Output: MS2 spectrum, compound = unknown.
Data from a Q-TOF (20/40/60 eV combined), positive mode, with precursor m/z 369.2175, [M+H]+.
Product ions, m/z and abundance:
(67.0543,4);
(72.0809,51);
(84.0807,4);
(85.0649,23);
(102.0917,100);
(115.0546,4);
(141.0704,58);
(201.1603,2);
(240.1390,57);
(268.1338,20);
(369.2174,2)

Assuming [M+H]+, subtracting the adduct gives 369.2175 - 1.0073 = 368.2102 Da for the neutral.
Within 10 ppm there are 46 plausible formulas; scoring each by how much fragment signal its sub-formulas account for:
C13H30FN6O3P +0.3 ppm, 99%
C22H28N2O3 +0.6 ppm, 100%
C15H25FN8O2 +4.8 ppm, 100%
Rather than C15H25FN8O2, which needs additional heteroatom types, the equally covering C22H28N2O3 is selected (+0.6 ppm, RDBE 10).
Fragment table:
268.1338 C17H18NO2+, loss of C5H11NO
240.1390 C16H18NO+, loss of C6H11NO2
141.0704 C11H9+, loss of C11H20N2O3
102.0917 C5H12NO+, loss of C17H17NO2
85.0649 C5H9O+, loss of C17H20N2O2
72.0809 C4H10N+, loss of C18H19NO3; valine immonium
67.0543 C5H7+, loss of C17H22N2O3
Proposed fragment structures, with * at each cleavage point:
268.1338 *C(=O)C(NC(=O)Cc1cccc2ccccc12)C(C)C
240.1390 *C(NC(=O)Cc1cccc2ccccc12)C(C)C
141.0704 *Cc1cccc2ccccc12
102.0917 *NCC1CCCO1
Note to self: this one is CC(C)C(NC(=O)Cc1cccc2ccccc12)C(=O)NCC1CCCO1, C22H28N2O3.
